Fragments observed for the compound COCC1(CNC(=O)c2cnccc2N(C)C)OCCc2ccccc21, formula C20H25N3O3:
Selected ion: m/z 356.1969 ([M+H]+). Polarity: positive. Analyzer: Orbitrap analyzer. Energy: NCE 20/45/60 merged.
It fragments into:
strong (>30%): 96.080 107.060 [C6H7N2+] 149.071 [C8H9N2O+] 164.082 [C8H10N3O+] 241.134 [C15H17N2O+] 356.197 [C20H26N3O3+]
medium (5-30%): 79.041 [C5H5N+] 121.076 [C7H9N2+] 122.084 [C7H10N2+] 135.055 [C7H7N2O+] 139.086 178.098 [C9H12N3O+]
